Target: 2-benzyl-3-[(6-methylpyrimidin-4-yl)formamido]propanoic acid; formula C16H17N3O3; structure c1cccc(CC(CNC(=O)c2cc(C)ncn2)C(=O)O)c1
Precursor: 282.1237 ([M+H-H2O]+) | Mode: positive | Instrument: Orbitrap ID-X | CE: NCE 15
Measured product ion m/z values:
117.0702:35 138.0667:90 145.0653:100 150.0667:7 282.1248:6
